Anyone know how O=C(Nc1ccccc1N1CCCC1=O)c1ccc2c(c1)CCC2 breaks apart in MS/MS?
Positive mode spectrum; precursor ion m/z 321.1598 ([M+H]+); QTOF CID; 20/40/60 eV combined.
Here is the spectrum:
**strong** 145.0655 [C10H9O+]
**medium** 91.0544 [C7H7+], 115.0546 [C9H7+], 117.0703 [C9H9+], 159.0925 [C10H11N2+]
